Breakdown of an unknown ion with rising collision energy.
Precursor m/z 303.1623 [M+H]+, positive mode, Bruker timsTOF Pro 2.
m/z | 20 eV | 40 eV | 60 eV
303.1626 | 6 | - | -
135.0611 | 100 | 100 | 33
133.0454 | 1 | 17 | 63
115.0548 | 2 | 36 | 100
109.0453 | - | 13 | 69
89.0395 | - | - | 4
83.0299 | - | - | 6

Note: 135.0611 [C9H8F+] is the top peak at low CE, replaced by 115.0548 [C9H7+] once the energy is high.
1. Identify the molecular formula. C16H19FN4O
2. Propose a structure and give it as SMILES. OC1(Cn2ccnn2)CCN(CC=Cc2ccc(F)cc2)C1
